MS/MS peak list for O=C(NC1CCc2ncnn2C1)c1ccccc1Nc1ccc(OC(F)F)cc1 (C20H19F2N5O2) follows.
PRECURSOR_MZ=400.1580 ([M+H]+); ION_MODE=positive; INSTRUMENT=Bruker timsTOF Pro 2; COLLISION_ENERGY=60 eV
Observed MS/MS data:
strong (>30%): 212.071 [C13H10NO2+] 195.068 194.061 183.068
medium (5-30%): 262.068 [C14H10F2NO2+] 166.066 [C12H8N+] 122.072 [C6H8N3+] 167.072
